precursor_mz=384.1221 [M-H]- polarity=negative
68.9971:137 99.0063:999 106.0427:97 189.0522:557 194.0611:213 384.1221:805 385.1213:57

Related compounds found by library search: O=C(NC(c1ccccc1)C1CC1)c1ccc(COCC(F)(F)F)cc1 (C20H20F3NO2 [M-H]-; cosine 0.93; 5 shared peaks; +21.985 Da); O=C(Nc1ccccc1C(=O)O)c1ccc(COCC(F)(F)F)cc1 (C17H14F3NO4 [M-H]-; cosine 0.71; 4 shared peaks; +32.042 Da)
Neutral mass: 385.1290
Which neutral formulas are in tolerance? C22H18F3NO2 (+1.1 ppm), C15H25ClFNO7 (-2.5 ppm), C19H20ClN5O2 (-3.1 ppm), C22H24ClNOS (+6.9 ppm); 116 CHNOPSFCl formulas within 10 ppm
Determine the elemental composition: C22H18F3NO2
Substructures: amide; benzene ring; trifluoromethyl
Deduced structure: O=C(Nc1ccccc1-c1ccccc1)c1ccc(COCC(F)(F)F)cc1
Best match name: N-{[1,1'-biphenyl]-2-yl}-4-[(2,2,2-trifluoroethoxy)methyl]benzamide
Which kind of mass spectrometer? Bruker timsTOF Pro 2
Energy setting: 40 eV
Collision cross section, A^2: 194.1
